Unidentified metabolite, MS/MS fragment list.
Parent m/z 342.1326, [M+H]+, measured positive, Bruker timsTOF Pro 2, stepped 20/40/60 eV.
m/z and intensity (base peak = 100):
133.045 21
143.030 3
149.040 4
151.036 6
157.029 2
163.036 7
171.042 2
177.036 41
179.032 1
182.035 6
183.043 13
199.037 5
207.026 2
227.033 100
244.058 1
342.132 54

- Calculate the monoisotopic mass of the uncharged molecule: 341.1239
- formula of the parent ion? C17H19F3NO3+
- Interpret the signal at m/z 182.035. C10H5F3+
- How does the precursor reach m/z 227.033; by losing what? C6H13NO
- Based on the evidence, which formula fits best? C17H18F3NO3
- Structure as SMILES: CC(NC(=O)C1=Cc2ccccc2OC1C(F)(F)F)C1CCOC1
